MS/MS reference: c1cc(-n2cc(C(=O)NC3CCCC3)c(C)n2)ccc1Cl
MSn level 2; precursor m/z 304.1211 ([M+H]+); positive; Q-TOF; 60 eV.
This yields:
peaks = [(111.000, 73), (117.058, 100), (123.000, 51), (125.015, 33), (128.062, 32), (130.065, 23), (138.011, 41), (150.011, 86), (152.013, 43), (156.068, 23), (176.014, 23), (219.032, 54)]
